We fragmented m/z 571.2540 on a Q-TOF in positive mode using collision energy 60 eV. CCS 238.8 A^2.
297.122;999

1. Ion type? [2M+Na]+
2. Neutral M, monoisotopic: 274.1317
3. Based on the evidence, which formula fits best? C15H18N2O3
4. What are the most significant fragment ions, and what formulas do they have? 297.122 C15H18N2NaO3+
